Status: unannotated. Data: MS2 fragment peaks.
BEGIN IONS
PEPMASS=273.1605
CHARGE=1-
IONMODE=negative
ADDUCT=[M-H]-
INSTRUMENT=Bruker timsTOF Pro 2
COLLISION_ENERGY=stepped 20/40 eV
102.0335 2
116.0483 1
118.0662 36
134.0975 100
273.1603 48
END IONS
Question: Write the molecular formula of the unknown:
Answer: C16H22N2O2
Question: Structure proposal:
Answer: CC(C)C(C(=O)NC1CC2CCC1O2)c1cccnc1
